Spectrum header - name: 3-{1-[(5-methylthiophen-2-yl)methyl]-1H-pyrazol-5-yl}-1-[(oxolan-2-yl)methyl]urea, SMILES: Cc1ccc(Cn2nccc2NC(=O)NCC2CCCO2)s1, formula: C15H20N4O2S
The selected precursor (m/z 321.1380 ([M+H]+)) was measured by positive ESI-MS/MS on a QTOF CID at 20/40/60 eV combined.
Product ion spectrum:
Short (0-5%): 77.040, 78.048, 84.057, 96.057, 194.075 | Medium (5-30%): 102.092, 211.120 | Tall (30-100%): 111.027
CCS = 176.6
